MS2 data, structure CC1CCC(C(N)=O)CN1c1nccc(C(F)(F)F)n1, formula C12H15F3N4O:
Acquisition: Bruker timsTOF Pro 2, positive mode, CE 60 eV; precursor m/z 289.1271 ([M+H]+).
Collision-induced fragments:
202.0588:768[C8H7F3N3+] 190.0593:206[C7H7F3N3+] 188.0435:324[C7H5F3N3+] 182.0531:482 176.0436:938[C6H5F3N3+] 156.0376:596 147.0170:999[C5H2F3N2+] 144.0374:404 129.0265:669[C5H3F2N2+] 102.0154:630 81.0700:187[C6H9+] 79.0544:262[C6H7+]
